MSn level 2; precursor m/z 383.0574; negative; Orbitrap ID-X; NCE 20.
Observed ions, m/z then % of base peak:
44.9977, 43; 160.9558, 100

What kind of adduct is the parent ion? [M+HCOO]-. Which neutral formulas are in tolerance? C7H18Cl2FN6O2P (+0.6 ppm), C16H16Cl2N2O2 (+0.9 ppm), C9H12F2N6O4S (-5.0 ppm), C12H8F2N6O4 (+5.0 ppm); 60 CHNOPSFCl formulas within 5 ppm. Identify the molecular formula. C16H16Cl2N2O2. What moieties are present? amide, benzene ring, pyridine, aryl chloride. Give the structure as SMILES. O=C(CCCOc1ccc(Cl)cc1Cl)NCc1ccncc1.
